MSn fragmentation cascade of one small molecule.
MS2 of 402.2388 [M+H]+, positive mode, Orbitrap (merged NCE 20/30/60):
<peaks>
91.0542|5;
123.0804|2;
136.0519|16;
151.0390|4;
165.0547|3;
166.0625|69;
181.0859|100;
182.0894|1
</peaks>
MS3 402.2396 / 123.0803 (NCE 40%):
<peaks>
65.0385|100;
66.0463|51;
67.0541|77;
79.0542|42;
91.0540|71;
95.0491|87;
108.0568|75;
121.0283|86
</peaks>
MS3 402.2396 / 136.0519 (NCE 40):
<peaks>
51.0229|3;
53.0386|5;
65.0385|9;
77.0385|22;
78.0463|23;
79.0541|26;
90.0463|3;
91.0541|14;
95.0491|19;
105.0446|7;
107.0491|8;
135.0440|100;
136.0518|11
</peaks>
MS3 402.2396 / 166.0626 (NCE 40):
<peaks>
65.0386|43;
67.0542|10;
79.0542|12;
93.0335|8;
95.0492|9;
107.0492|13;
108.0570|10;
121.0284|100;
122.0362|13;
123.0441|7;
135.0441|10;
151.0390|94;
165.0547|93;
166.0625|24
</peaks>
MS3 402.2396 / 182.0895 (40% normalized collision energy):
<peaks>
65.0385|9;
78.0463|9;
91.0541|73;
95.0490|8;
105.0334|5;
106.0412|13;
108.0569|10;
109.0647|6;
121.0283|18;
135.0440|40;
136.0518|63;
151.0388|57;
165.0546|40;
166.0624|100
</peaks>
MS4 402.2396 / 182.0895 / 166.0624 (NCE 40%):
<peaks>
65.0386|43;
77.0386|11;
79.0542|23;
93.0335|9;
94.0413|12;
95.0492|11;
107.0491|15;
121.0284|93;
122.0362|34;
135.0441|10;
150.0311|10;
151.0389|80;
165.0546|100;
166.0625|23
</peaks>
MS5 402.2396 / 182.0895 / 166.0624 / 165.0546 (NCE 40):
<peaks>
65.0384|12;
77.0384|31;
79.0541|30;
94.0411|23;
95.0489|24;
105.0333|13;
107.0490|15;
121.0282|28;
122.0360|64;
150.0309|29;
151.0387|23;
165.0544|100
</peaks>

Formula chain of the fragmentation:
C22H32N3O4+, minus C14H21N3O3 gives C8H11O+
C22H32N3O4+, minus C14H24N3O2 gives C8H8O2+
C22H32N3O4+, minus C13H22N3O gives C9H10O3+
1. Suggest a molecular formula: C22H31N3O4
2. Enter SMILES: COc1ccc(CN2CCN(C(=O)Cn3c(C)ccc3C)CC2)c(OC)c1OC
